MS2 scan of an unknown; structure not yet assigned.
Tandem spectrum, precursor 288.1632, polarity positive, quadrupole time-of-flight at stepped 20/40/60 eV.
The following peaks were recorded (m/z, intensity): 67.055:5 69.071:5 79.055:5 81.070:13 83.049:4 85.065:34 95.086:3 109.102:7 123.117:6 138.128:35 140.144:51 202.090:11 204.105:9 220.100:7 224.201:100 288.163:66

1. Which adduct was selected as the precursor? [M+H]+
2. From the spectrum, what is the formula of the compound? C14H25NO3S
3. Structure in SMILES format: CC1CCC2(CCN(S(=O)(=O)C3CCOC3C)C2)C1
